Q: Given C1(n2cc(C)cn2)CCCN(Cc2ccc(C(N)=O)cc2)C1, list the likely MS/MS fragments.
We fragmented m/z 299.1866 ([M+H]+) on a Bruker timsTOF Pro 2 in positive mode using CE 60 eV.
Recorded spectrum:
# Peak m/z	Intensity
77.0395	0.07
79.0552	0.05
106.0659	1.00
134.0606	0.09
CCS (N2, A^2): 175.6
